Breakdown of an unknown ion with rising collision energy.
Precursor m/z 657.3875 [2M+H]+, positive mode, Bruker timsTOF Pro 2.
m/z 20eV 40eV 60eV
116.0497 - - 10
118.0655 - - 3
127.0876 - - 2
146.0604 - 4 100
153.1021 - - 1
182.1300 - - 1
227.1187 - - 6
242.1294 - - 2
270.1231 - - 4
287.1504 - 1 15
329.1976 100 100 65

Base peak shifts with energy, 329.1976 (C18H25N4O2+) first, then 146.0604 (C9H8NO+) at the top of the ramp.
- Determine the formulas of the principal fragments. 329.1976 C18H25N4O2+, 287.1504 C15H19N4O2+, 146.0604 C9H8NO+
- Molecular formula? C18H24N4O2
- Please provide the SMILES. COc1ccc(C#N)cc1CN1CCC2C(C1)NC(=O)N2C(C)C
